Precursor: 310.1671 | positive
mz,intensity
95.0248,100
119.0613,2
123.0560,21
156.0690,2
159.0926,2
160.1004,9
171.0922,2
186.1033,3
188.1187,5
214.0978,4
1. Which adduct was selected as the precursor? [M+H]+
2. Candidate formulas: C9H21ClFN9 (+1.9 ppm), C17H19N5O (+2.8 ppm), C11H21F2N5O3 (-4.6 ppm); 21 CHNOPSFCl formulas within 10 ppm
3. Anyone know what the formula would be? C17H19N5O
4. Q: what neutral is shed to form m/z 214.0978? C5H8N2
5. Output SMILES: CCn1cc(C(=O)Nc2cccc(-c3nc(C)c(C)[nH]3)c2)cn1
6. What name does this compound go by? N-[3-(4,5-dimethyl-1H-imidazol-2-yl)phenyl]-1-ethyl-1H-pyrazole-4-carboxamide
7. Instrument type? Bruker timsTOF Pro 2
8. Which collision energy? 60 eV
